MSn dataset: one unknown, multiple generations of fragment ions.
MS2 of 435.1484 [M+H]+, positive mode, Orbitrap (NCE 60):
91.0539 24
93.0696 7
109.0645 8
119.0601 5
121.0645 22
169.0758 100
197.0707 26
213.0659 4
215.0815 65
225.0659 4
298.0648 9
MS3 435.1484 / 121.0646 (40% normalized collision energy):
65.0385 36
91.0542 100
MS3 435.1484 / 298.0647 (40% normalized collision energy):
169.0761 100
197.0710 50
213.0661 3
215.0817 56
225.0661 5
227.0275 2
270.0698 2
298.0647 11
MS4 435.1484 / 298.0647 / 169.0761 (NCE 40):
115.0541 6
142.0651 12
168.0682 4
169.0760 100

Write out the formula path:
C23H23N4O3S+, minus C15H14N4O2S gives C8H9O+
C23H23N4O3S+, minus C8H11NO gives C15H12N3O2S+
Which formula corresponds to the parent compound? C23H22N4O3S
Structure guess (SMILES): COc1ccccc1CNC(=O)CSc1nc2c(-c3ccccc3)c[nH]c2c(=O)n1C
